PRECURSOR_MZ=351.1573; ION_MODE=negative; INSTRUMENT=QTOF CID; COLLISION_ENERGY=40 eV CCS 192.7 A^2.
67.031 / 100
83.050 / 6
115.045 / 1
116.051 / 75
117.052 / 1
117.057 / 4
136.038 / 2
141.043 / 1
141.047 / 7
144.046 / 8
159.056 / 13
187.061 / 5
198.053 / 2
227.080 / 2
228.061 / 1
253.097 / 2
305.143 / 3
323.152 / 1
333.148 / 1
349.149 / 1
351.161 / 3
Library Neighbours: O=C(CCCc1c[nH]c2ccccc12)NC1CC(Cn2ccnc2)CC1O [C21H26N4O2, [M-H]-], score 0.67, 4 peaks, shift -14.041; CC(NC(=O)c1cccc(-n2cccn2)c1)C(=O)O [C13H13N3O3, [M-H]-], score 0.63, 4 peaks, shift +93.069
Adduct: [M-H]-
Candidate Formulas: C18H20N6O2 (-0.6 ppm), C15H26F6S (-3.9 ppm), C16H33O2PS2 (-3.9 ppm), C20H26F2OS (-7.6 ppm), C13H26ClFN6S (+9.5 ppm); 54 CHNOPSFCl formulas within 10 ppm
Formula: C18H20N6O2
Fragments: 144.046 C9H6NO-; 116.051 C8H6N-; 83.050 C5H7O-; 67.031 C3H3N2-
Rdbe: 12
Smiles: n1(CC2CC(O)C(NC(=O)c3ccc(-n4ccnn4)cc3)C2)ccnc1
Name: rac-N-[(1R,2R)-2-hydroxy-4-[(1H-imidazol-1-yl)methyl]cyclopentyl]-4-(1H-1,2,3-triazol-1-yl)benzamide
